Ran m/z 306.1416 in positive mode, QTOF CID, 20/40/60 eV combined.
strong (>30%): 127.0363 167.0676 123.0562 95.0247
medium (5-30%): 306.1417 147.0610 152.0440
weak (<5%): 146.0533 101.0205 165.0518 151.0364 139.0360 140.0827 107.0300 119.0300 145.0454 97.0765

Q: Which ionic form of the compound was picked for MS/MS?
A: [M+H]+
Q: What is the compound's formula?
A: C16H17F2N3O
Q: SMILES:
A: CCn1cc(C(=O)NC(c2cc(F)ccc2F)C2CC2)cn1
Q: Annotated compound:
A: N-[cyclopropyl(2,5-difluorophenyl)methyl]-1-ethyl-1H-pyrazole-4-carboxamide
